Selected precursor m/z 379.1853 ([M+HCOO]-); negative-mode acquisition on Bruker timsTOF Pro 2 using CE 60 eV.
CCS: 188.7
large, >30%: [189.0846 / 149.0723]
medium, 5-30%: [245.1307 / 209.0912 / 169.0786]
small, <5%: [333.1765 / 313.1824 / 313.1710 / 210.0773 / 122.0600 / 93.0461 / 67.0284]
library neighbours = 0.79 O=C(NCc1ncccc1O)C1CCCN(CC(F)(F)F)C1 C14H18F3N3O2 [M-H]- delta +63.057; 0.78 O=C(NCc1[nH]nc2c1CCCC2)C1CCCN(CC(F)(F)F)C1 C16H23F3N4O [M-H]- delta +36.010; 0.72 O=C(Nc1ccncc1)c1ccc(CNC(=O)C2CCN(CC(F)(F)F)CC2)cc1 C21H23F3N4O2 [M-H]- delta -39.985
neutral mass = 334.1868
formula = C16H25F3N2O2
precursor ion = C17H26F3N2O4-
rdbe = 4
smiles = O=C(NC1C2CCC(C2)C1CO)C1CCN(CC(F)(F)F)CC1
name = N-[3-(hydroxymethyl)bicyclo[2.2.1]heptan-2-yl]-1-(2,2,2-trifluoroethyl)piperidine-4-carboxamide
